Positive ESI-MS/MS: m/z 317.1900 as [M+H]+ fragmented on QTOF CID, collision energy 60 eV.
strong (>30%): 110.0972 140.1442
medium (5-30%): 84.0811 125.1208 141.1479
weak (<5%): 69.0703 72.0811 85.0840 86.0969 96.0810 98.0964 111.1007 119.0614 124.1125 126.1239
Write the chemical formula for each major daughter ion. 140.1442 C9H18N+, 125.1208 C8H15N+, 119.0614 C7H7N2+, 110.0972 C7H12N+, 84.0811 C5H10N+. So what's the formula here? C15H28N2O3S. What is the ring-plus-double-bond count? 3. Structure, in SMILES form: O=S1(=O)CCCC(NC(=O)C(C(C)C)N2CCCCC2)C1. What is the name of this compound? N-(1,1-dioxo-1lambda6-thian-3-yl)-3-methyl-2-(piperidin-1-yl)butanamide.
